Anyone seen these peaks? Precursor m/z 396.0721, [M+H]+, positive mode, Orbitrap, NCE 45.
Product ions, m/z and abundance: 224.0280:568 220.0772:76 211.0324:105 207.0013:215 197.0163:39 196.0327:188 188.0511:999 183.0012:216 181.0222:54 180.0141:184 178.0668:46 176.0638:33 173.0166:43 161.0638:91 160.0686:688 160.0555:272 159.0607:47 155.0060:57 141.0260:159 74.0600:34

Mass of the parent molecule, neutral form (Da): 395.0648. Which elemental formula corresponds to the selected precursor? C18H14ClF3N3O2+. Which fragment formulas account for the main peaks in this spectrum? 207.0013 C11H5ClFO+, 188.0511 C11H7FNO+, 160.0555 C10H7FN+. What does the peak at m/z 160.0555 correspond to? C10H7FN+. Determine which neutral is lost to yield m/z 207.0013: C7H9F2N3O. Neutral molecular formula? C18H13ClF3N3O2. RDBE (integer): 12. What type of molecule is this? Organoheterocyclic compounds > Diazines > Pyrimidines and pyrimidine derivatives. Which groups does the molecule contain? ester; methoxy; benzene ring; pyridine; aryl fluoride; aryl chloride. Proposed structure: N1C(c2ncc(F)cc2F)=NC(c2ccc(F)cc2Cl)C(C(=O)OC)=C1C. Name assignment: Bay 41-4109 racemate.
